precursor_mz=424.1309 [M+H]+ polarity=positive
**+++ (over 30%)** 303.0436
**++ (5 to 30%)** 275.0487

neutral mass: 423.1253
formula: C22H21N3O4S
precursor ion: C22H22N3O4S+
smiles: Cc1ccc(NC(=O)CSc2nccn(-c3ccc4c(c3)OCCO4)c2=O)c(C)c1
instrument: Orbitrap ID-X
collision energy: 20% (normalized)
